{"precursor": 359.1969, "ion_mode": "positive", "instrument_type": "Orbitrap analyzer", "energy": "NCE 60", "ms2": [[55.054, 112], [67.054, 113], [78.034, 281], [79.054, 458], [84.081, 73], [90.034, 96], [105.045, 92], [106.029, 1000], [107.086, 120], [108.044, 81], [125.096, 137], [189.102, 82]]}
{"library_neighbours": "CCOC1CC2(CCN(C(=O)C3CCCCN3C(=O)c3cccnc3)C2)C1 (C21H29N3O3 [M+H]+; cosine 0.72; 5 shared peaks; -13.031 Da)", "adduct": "[M+H]+", "neutral_mass": "358.1893", "formula": "C20H26N2O4", "precursor_ion": "C20H27N2O4+", "fragments": "106.029 C6H4NO+, 79.054 C6H7+, 78.034 C5H4N+", "groups": "ester, amide, methoxy, pyridine, morpholine", "smiles": "COC(=O)c1ccnc(C(=O)N2CC(C)(C)OC3(CC4CCC3C4)C2)c1"}
